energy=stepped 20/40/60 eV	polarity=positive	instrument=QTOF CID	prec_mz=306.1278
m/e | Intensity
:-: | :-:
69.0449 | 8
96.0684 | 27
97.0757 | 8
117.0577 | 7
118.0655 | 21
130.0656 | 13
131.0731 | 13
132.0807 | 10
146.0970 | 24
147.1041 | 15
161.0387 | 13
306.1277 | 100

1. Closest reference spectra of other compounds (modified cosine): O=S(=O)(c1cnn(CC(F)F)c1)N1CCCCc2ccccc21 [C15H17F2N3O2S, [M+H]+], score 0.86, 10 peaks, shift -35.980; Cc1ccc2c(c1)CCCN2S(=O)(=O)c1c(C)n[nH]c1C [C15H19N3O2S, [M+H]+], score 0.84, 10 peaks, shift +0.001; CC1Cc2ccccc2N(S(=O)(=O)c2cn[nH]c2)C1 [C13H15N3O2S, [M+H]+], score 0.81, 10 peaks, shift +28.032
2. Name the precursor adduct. [M+H]+
3. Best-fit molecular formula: C15H19N3O2S
4. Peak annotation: 147.1041 C10H13N+, 146.0970 C10H12N+, 130.0656 C9H8N+, 118.0655 C8H8N+, 96.0684 C5H8N2+
5. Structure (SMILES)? CCn1cc(S(=O)(=O)N2CCCCc3ccccc32)cn1
